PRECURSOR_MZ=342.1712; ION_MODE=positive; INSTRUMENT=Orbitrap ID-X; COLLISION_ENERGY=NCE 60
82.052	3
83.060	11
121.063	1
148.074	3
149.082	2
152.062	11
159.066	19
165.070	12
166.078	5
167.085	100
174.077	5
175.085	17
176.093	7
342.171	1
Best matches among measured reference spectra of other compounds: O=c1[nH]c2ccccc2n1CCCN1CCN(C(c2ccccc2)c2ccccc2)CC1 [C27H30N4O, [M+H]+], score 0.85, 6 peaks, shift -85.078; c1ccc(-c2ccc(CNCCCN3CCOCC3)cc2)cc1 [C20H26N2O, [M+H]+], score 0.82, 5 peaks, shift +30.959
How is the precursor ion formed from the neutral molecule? [M+H]+
Possible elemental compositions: C21H19N5 (-0.4 ppm), C13H29ClN3O3P (+1.2 ppm), C10H21F6N5O (-3.2 ppm); 20 CHNOPSFCl formulas within 5 ppm
Formula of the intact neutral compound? C21H19N5
Assign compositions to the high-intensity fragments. 175.085 C8H9N5+; 167.085 C13H11+; 159.066 C8H7N4+
Substructure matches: benzene ring; imidazole; pyrimidine
SMILES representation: Cc1nccn1-c1cc(NC(c2ccccc2)c2ccccc2)ncn1
